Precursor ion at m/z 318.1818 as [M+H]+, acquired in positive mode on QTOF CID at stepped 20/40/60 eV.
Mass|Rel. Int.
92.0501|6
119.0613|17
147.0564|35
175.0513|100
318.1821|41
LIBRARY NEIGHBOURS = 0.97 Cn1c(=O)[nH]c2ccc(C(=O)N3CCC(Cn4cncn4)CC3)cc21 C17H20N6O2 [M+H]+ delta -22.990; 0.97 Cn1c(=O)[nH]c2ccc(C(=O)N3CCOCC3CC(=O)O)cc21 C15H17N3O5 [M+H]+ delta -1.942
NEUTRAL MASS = 317.1739
FORMULA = C17H23N3O3
PRECURSOR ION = C17H24N3O3+
FRAGMENTS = 175.0513 C9H7N2O2+, 147.0564 C8H7N2O+, 119.0613 C7H7N2+
SMILES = CC(C)CC1COCCN1C(=O)c1ccc2c(c1)[nH]c(=O)n2C
